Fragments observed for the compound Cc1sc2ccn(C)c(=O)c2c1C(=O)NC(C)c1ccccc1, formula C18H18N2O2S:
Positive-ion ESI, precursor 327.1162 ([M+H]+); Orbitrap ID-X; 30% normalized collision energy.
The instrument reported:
tall, >30%: m/z 105.0697 [C8H9+],206.0270 [C10H8NO2S+],224.0376
medium, 5-30%: m/z 223.0537 [C10H11N2O2S+]
short, <5%: m/z 205.0430 [C10H9N2OS+]
